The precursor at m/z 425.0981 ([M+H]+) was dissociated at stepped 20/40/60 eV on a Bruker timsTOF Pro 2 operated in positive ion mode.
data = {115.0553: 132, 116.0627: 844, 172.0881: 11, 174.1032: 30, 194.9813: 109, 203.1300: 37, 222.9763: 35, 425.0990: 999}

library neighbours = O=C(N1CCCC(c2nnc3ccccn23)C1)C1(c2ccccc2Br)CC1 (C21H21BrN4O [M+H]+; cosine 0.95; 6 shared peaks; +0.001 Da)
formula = C21H21BrN4O
fragments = 222.9763 C10H8BrO+, 203.1300 C11H15N4+, 194.9813 C9H8Br+, 174.1032 C10H12N3+, 116.0627 C9H8+, 115.0553 C9H7+
groups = amide, benzene ring, pyridine, piperidine, aryl bromide
smiles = C1CC(c2nnc3ccccn23)CN(C(=O)C2(c3cccc(Br)c3)CC2)C1
